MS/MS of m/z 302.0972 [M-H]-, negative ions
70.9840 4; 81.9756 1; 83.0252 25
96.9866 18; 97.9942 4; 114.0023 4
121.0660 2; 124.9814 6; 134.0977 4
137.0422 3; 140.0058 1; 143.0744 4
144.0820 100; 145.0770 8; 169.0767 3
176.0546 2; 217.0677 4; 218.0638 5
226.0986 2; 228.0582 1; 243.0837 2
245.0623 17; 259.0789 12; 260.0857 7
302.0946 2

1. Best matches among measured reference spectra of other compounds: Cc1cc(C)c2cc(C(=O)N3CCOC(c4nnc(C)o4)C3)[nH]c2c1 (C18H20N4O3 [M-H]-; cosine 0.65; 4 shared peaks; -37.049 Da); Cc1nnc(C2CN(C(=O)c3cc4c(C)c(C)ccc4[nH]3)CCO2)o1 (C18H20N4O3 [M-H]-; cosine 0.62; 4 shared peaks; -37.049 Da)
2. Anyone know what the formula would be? C15H17N3O2S
3. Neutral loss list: C2H2O (ketene) to 260.0857
4. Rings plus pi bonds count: 9
5. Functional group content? amide, benzene ring, thiazole
6. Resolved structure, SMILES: CC(=O)Nc1nc(C(=O)N(C)c2cc(C)cc(C)c2)cs1
7. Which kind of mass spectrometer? Bruker timsTOF Pro 2
8. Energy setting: 40 eV
9. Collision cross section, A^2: 175.8
